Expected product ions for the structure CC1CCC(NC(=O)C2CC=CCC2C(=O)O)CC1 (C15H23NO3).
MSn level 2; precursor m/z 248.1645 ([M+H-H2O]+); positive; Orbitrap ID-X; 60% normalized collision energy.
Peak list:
55.0540:100[C4H7+] 81.0695:84[C6H9+] 79.0539:21[C6H7+] 69.0695:5[C5H9+] 53.0383:4[C4H5+] 97.1007:3[C7H13+] 44.0130:3[CH2NO+]
